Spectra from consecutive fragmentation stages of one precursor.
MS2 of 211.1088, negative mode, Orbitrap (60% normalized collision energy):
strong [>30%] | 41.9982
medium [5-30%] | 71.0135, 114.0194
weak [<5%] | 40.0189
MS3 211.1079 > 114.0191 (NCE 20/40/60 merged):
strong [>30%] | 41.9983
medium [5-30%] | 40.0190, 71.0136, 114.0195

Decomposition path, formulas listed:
C10H15N2O3- -(C6H11N)-> C4H4NO3-
{"adduct": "[M-H]-", "formula": "C10H16N2O3", "smiles": "CC(NC(=O)N1CC2CCC1C2)C(=O)O"}
